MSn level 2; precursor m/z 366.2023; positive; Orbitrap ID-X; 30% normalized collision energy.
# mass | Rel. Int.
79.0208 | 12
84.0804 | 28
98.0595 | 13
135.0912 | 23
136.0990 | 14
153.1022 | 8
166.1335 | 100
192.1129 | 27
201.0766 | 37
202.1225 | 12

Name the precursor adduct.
[M+H]+
Determine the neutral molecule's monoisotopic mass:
365.1964
Going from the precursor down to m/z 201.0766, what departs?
C9H15N3
Are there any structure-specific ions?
84.0804 = tetrahydropyridinium (piperidine type)
Top-ranked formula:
C19H23N7O
In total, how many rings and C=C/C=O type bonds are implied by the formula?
12
What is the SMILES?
Cc1[nH]ncc1C1CCN(C(=O)Nc2cccc(-c3ncn(C)n3)c2)CC1
